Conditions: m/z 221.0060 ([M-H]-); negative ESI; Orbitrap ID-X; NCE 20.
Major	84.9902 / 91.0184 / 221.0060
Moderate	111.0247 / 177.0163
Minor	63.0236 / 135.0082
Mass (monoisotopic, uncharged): 222.0140. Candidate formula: C8H5F3O4. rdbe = 5. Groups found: carboxylic acid; phenol; benzene ring; trifluoromethyl. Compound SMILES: O=C(O)c1cc(O)cc(OC(F)(F)F)c1. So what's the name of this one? 3-hydroxy-5-(trifluoromethoxy)benzoic acid.
